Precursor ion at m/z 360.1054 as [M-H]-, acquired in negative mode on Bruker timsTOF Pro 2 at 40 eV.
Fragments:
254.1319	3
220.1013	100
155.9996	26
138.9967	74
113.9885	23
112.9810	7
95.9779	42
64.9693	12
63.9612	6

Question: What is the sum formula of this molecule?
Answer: C14H23N3O4S2
Question: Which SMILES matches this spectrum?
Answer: C1CC(OCCC)CCCN1S(=O)(=O)c1cnc(NC(C)=O)s1
